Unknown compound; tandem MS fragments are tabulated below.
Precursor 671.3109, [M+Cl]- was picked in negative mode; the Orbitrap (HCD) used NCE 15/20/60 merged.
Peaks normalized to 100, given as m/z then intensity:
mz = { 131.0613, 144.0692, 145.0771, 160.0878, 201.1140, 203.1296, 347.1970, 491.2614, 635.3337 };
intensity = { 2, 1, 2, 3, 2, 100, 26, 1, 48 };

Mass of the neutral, [M+Cl]- basis: 671.3109 - 34.9694 = 636.3415 Da
Within 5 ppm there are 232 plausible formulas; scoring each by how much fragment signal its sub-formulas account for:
C32H45ClN10O2 -0.1 ppm, 100%
C31H45N10O3P +0.2 ppm, 100%
C38H40N10 -3.5 ppm, 100%
Fragment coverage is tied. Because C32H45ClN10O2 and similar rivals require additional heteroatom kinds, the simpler C38H40N10 is chosen (-3.5 ppm; RDBE 24).
Taking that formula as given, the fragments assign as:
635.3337 C38H39N10-, loss of hydrogen chloride (ClH)
347.1970 C20H23N6-, loss of C18H17ClN4
160.0878 C9H10N3-, loss of C29H30ClN7
Spectrum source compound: Cc1ccc2nc(CN(CCN(Cc3nc4ccc(C)cc4[nH]3)Cc3nc4ccc(C)cc4[nH]3)Cc3nc4ccc(C)cc4[nH]3)[nH]c2c1, C38H40N10.
